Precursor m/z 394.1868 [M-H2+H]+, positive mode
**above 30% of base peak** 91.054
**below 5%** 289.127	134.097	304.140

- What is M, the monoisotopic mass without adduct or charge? 395.1933
- Molecular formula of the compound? C19H24F3N5O
- Precursor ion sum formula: C19H23F3N5O+
- Assigned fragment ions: 289.127 C12H16F3N4O+, 91.054 C7H7+
- Are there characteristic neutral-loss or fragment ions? 91.054 = benzyl/tropylium
- Identify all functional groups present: amide; tertiary amine; benzene ring; piperazine; pyrazole; trifluoromethyl
- Canonical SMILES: CN1CCN(Cc2ccccc2)C(CNC(=O)c2cc(C(F)(F)F)nn2C)C1
- Which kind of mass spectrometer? Bruker timsTOF Pro 2
- Which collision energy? 40 eV
